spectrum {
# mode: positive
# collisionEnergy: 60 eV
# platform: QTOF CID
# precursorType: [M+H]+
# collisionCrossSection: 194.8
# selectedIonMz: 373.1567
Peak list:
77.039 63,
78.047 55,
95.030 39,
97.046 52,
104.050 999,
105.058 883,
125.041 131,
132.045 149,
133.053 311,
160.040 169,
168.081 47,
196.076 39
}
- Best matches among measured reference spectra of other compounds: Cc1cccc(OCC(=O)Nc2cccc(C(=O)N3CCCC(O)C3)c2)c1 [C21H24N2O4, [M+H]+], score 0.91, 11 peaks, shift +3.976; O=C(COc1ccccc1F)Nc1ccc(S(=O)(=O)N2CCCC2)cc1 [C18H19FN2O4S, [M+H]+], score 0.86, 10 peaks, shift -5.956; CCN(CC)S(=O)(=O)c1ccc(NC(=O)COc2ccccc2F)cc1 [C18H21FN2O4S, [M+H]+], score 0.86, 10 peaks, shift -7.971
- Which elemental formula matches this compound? C20H21FN2O4
- Major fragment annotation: 196.076 C13H10NO+; 125.041 C7H6FO+; 97.046 C6H6F+; 95.030 C6H4F+; 78.047 C6H6+; 77.039 C6H5+
- Structural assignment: c1cccc(OCC(=O)Nc2cccc(C(=O)N3CCC(O)CC3)c2)c1F
